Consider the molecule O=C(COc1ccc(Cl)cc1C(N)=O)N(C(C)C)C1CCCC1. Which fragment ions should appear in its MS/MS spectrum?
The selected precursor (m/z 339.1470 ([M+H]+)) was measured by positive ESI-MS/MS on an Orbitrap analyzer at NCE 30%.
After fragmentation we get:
69.070[0.05] <C5H9+>
126.128[0.05] <C8H16N+>
154.990[0.04] <C7H4ClO2+>
179.070[0.05]
184.016[0.07] <C8H7ClNO2+>
185.000[0.09]
194.000[0.14] <C9H5ClNO2+>
212.011[1.00] <C9H7ClNO3+>
254.058[0.18] <C12H13ClNO3+>
280.074[0.03] <C14H15ClNO3+>
322.121[0.08] <C17H21ClNO3+>
